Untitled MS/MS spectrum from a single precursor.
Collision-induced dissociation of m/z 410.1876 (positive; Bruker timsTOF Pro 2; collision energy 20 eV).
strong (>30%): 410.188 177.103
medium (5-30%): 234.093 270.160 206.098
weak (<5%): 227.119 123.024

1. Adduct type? [M+H]+
2. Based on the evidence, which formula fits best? C23H24FN3O3
3. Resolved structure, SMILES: O=C(Nc1ccc(N2CCCC2=O)cc1)C1CCN(C(=O)c2ccc(F)cc2)CC1
